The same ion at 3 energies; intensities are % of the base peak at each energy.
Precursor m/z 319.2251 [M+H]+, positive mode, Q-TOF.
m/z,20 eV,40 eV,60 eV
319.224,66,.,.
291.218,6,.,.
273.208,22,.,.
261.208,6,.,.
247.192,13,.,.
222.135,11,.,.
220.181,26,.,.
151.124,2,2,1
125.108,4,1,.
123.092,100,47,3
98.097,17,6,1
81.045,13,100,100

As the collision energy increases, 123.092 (C7H11N2+) gives way to 81.045 (C4H5N2+) as the dominant ion.
fragments	220.181 C13H22N3+, 123.092 C7H11N2+, 98.097 C6H12N+, 81.045 C4H5N2+
formula	C16H26N6O
smiles	CC(C)n1ccc(CNC2CCCCC2n2cc(CO)nn2)n1
name	{1-[(1R,2S)-2-({[1-(propan-2-yl)-1H-pyrazol-3-yl]methyl}amino)cyclohexyl]-1H-1,2,3-triazol-4-yl}methanol
